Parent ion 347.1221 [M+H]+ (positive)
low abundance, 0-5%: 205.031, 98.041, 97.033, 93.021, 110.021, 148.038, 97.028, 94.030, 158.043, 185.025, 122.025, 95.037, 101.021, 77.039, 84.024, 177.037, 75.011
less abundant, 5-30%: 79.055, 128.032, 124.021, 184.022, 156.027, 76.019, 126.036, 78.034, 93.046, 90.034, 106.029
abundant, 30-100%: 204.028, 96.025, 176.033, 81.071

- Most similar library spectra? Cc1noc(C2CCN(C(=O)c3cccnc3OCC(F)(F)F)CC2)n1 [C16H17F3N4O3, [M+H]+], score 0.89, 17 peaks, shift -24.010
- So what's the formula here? C15H17F3N2O4
- Elucidated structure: O=C(NC1CCC(C(=O)O)CC1)c1cccnc1OCC(F)(F)F
- Instrument: Bruker timsTOF Pro 2
- Collision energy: 60 eV
- CCS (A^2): 177.9
